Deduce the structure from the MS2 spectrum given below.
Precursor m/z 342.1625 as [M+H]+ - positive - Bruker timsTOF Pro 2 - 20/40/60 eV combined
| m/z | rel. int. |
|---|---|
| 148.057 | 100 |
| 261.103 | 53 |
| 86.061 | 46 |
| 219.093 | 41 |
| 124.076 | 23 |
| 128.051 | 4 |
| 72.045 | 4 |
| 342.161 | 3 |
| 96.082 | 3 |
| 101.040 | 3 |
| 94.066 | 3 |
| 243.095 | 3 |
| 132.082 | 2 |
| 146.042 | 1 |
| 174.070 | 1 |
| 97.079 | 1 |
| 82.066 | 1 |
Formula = C19H20FN3O2
Smiles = c1cc2c(CC(=O)N3CCOCC3c3cccn3C)c[nH]c2cc1F
